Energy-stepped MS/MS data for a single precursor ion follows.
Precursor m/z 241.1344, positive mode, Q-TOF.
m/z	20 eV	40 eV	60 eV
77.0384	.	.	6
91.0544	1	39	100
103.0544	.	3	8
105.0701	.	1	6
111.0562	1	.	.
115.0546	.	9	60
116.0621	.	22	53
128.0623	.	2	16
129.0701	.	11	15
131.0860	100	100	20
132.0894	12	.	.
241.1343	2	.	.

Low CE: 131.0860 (C10H11+) most intense. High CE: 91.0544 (C7H7+) most intense.
Which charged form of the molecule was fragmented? [M+H]+. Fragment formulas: 131.0860 C10H11+, 129.0701 C10H9+, 116.0621 C9H8+, 115.0546 C9H7+, 91.0544 C7H7+. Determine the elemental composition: C15H16N2O. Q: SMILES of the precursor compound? Cc1ccc(=O)n(Cc2ccc3c(c2)CCC3)n1.
